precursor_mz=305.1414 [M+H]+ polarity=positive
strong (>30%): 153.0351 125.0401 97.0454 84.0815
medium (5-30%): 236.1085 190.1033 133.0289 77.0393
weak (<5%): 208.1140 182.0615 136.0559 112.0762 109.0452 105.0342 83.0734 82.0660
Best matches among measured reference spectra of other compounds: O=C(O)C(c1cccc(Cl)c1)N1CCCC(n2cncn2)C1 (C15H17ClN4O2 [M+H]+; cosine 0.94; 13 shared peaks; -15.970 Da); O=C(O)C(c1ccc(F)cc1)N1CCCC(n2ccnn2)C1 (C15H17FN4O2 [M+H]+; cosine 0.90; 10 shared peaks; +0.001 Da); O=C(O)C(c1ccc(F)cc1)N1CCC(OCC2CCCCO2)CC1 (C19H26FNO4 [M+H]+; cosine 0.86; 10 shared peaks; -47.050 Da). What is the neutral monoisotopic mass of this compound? 304.1336. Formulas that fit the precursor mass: C15H17FN4O2 (+1.9 ppm), C12H21ClF4N2 (+3.9 ppm), C10H17F5N4O (+6.2 ppm), C9H22ClFN4O4 (+9.1 ppm); 34 CHNOPSFCl formulas within 10 ppm. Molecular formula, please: C15H17FN4O2. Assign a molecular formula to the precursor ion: C15H18FN4O2+. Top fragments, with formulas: 190.1033 C12H13FN+; 153.0351 C8H6FO2+; 125.0401 C7H6FO+; 97.0454 C6H6F+; 84.0815 C5H10N+. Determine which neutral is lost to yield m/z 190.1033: C3H5N3O2. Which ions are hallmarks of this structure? 109.0452 = fluorobenzyl, 84.0815 = tetrahydropyridinium (piperidine type). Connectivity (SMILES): n1(C2CCCN(C(C(=O)O)c3ccccc3F)C2)cncn1. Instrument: Bruker timsTOF Pro 2. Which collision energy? 40 eV. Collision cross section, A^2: 168.1.
